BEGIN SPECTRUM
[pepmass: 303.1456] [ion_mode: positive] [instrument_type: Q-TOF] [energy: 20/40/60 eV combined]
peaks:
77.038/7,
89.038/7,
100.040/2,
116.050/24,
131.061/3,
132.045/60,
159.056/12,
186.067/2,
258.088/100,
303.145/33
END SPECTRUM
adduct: [M+H]+
formula: C15H18N4O3
fragments: 258.088 C13H12N3O3+; 159.056 C9H7N2O+; 116.050 C8H6N+
rdbe: 9
smiles: CC1OC(=O)NC1c1nc(-c2ccc(CN(C)C)cc2)no1
